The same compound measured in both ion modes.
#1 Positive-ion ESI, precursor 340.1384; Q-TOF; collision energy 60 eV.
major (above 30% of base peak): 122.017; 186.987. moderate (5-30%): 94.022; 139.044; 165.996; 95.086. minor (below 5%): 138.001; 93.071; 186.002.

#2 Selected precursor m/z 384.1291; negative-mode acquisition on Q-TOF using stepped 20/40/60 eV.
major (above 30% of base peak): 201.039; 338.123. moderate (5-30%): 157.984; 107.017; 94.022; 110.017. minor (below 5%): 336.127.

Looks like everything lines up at 339.1311 from 340.1384 as [M+H]+; 339.1309 from 384.1291 as [M+HCOO]- neutral.
Q: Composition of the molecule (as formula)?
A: C17H22FNO3S
Q: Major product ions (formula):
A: from the [M+HCOO]- precursor, 338.123 C17H21FNO3S-; 201.039 C9H10FO2S-; 157.984 C6H3FO2S-; 107.017 C3H7O2S-; 94.022 C6H3F-
Q: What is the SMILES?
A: C1C=CCCC1CNC(=O)c1cc(S(=O)(=O)C(C)C)ccc1F
